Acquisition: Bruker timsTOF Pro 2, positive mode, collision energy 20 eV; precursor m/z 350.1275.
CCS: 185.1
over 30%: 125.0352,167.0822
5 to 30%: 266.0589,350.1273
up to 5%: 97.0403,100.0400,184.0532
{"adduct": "[M+H]+", "neutral_mass": "349.1193", "precursor_ion": "C17H21ClN3O3+", "fragments": "184.0532 C9H11ClNO+; 167.0822 C8H11N2O2+; 125.0352 C5H5N2O2+", "formula": "C17H20ClN3O3", "rdbe": "9", "groups": "amide, benzene ring, aryl chloride", "smiles": "C(Cc1nc(C(C)C)no1)C(=O)N1CC(C)Oc2c(Cl)cccc21"}
